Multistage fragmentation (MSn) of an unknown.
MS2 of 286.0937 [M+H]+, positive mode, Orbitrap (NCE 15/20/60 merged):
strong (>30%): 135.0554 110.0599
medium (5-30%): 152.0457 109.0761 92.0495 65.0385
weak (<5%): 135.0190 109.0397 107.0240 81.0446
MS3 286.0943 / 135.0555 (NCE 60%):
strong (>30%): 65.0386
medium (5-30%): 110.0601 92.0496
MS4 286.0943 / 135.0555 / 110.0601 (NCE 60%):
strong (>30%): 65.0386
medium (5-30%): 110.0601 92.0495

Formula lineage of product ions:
C13H12N5O3+, minus C6H5N3O2 gives C7H7N2O+
{"formula": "C13H11N5O3", "smiles": "N(Cc1ccccn1)C(=O)Nc1nnc(-c2ccco2)o1"}
